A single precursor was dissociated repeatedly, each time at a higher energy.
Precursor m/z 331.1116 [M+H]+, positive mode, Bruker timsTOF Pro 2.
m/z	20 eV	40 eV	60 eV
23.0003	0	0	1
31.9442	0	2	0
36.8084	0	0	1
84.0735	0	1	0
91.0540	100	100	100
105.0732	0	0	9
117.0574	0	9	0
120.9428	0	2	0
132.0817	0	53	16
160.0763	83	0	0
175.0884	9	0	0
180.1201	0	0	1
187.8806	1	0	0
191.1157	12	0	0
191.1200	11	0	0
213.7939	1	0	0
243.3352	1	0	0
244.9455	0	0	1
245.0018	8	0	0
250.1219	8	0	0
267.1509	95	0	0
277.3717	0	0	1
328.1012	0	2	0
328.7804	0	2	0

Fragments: 160.0763 C10H10NO+; 132.0817 C9H10N+; 91.0540 C7H7+
Formula: C17H18N2O3S
Smiles: O=C1Cc2ccccc2N1CCNS(=O)(=O)Cc1ccccc1
